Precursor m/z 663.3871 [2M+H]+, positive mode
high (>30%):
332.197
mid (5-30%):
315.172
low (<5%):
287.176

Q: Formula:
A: C18H25N3O3
Q: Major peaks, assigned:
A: 332.197 C18H26N3O3+; 315.172 C18H23N2O3+
Q: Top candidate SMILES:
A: Cc1ccc(CN2CC(C(=O)NC(C(N)=O)C(C)C)CC2=O)cc1
Q: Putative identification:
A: 3-methyl-2-({1-[(4-methylphenyl)methyl]-5-oxopyrrolidin-3-yl}formamido)butanamide
Q: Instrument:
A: Bruker timsTOF Pro 2
Q: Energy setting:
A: 20 eV
Q: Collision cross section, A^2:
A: 257.4
